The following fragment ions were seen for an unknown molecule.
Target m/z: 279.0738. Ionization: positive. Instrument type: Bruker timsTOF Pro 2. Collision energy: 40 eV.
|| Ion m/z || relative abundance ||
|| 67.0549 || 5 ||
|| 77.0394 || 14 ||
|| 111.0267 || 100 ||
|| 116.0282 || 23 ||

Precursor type [M+H]+; M(neutral) = 279.0738 - 1.0073 = 278.0665 Da.
Elemental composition C12H14N4S2 (+1.9 ppm, RDBE 8), picked from 44 formulas within 10 ppm.
Explained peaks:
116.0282 C3H6N3S+, loss of C9H9NS
111.0267 C6H7S+, loss of C6H8N4S
Structure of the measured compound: 3-({5-methyl-4-[2-(thiophen-2-yl)ethyl]-4H-1,2,4-triazol-3-yl}sulfanyl)propanenitrile, C12H14N4S2, Cc1nnc(SCCC#N)n1CCc1cccs1.
